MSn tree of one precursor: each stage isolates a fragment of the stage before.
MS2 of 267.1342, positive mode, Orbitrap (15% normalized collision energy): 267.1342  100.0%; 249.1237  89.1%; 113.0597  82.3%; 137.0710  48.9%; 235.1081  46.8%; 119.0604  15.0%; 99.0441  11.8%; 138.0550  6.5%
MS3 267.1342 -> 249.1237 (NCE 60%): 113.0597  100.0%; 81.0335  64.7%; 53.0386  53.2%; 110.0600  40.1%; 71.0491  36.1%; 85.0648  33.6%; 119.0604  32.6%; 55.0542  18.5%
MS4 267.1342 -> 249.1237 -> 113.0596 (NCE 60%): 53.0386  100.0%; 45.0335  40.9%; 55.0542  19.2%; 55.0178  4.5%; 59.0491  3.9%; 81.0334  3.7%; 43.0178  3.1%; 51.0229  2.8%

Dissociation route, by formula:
C13H19N2O4+ -(H2O)-> C13H17N2O3+ -(C7H8N2O)-> C6H9O2+
- Which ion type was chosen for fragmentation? [M+H]+
- What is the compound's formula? C13H18N2O4
- Enter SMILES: OC(=O)CC(C)(COC)NC(=O)c1cccc(C)n1
